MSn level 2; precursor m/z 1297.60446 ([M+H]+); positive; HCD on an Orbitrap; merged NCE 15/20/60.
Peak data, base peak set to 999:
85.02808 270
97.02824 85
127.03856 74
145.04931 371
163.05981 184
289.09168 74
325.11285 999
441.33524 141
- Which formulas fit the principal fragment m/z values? 325.11285 C12H21O10+; 289.09168 C12H17O8+; 163.05981 C6H11O5+; 145.04931 C6H9O4+; 127.03856 C6H7O3+; 97.02824 C5H5O2+; 85.02808 C4H5O2+
- What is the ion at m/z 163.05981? C6H11O5+
- The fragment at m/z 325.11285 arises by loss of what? C48H76O20
- What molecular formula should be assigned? C60H96O30
- How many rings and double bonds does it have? 13
- Molecule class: Prenol lipids / Terpene glycosides
- npclassifier: Terpenoids; Triterpenoids
- Which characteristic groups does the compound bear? ester, alcohol, glycoside
- Translate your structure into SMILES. CC1(C)CCC2(C(=O)OC3OC(COC4OC(CO)C(O)C(O)C4OC4OC(CO)C(O)C(O)C4O)C(O)C(OC4OC(CO)C(O)C(O)C4O)C3O)CCC3(C)C(=CCC4C5(C)CCC(O)C(C)(C(=O)OC6OC(CO)C(O)C(O)C6O)C5CCC43C)C2C1
- Source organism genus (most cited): Gypsophila
